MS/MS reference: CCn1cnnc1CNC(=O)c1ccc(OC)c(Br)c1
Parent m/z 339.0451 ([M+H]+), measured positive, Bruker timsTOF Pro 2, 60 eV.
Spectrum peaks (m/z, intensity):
#M/Z	RA	assignment
75.0222	57	C6H3+
76.0311	72	C6H4+
77.0388	92	C6H5+
78.0465	252	C6H6+
91.0181	41
105.0333	55	C7H5O+
154.9496	999	C6H4Br+
156.9655	35	C6H6Br+
169.9362	702
184.9605	198	C7H6BrO+
212.9547	439	C8H6BrO2+
212.9675	90
